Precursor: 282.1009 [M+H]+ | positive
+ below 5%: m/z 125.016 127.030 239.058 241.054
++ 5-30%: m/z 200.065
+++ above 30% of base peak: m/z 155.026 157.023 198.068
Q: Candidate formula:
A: C13H16ClN3O2
Q: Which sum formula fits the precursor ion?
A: C13H17ClN3O2+
Q: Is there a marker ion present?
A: 125.016 = chlorobenzyl
Q: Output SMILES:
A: c1(CN(C)Cc2cc(Cl)ccc2OC)nnc(C)o1
Q: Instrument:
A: Bruker timsTOF Pro 2
Q: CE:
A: 20 eV
Q: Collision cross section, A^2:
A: 162.1
